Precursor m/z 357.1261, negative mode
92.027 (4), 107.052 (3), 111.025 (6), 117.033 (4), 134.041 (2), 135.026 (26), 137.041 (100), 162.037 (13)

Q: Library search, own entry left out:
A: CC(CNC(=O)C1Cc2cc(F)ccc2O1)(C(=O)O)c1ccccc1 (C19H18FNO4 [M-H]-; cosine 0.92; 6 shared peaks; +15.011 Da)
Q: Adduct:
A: [M-H]-
Q: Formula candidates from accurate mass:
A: C10H21F2N6O4P (+1.1 ppm), C19H19FN2O4 (+1.4 ppm), C10H24FN6O3PS (-5.2 ppm), C13H24ClFN2O6 (+7.5 ppm), C16H29Cl2FOS (+9.4 ppm); 94 CHNOPSFCl formulas within 10 ppm
Q: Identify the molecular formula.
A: C19H19FN2O4
Q: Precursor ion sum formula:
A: C19H18FN2O4-
Q: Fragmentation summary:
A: 162.037 C9H5FNO-; 137.041 C8H6FO-; 135.026 C8H4FO-; 117.033 C8H5O-; 111.025 C6H4FO-
Q: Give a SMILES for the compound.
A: COc1cccc(C(=O)NCCNC(=O)C2Cc3cc(F)ccc3O2)c1
Q: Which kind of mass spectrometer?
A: Bruker timsTOF Pro 2
Q: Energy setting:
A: 60 eV
Q: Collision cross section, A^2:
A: 181.8
